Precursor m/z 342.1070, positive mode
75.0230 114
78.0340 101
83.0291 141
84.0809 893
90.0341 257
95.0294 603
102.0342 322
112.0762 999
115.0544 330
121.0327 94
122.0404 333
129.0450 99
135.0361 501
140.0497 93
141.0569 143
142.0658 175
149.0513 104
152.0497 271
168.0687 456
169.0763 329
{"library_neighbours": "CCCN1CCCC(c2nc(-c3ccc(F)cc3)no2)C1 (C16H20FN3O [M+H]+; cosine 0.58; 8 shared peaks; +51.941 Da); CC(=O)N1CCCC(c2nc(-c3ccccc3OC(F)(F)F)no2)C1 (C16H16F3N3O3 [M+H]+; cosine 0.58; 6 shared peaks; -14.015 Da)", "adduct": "[M+H]+", "candidate_formulas": "C12H24ClN3O2S2 (-0.4 ppm), C13H19F3NO4P (-1.9 ppm), C15H14F3N3O3 (+2.9 ppm), C11H13F2N9S (+4.3 ppm); 80 CHNOPSFCl formulas within 10 ppm", "formula": "C15H14F3N3O3", "smiles": "CNC(=O)C1(c2nc(-c3ccccc3OC(F)(F)F)no2)CCC1", "name": "N-methyl-1-{3-[2-(trifluoromethoxy)phenyl]-1,2,4-oxadiazol-5-yl}cyclobutane-1-carboxamide", "instrument": "Bruker timsTOF Pro 2", "collision_energy": "60 eV", "ccs": "169.5"}
